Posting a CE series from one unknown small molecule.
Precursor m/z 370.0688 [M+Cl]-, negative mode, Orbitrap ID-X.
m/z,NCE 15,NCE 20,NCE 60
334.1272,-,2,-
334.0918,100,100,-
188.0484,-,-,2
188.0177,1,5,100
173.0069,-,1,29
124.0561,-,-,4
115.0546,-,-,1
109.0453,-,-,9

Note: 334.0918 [C17H17FNO3S-] is the top peak at low CE, replaced by 188.0177 [C10H6NOS-] once the energy is high.
1. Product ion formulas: 334.0918 C17H17FNO3S-, 188.0177 C10H6NOS-
2. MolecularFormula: C17H18FNO3S
3. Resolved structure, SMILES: Cc1cc(F)ccc1S(=O)(=O)NCC1(O)Cc2ccccc2C1
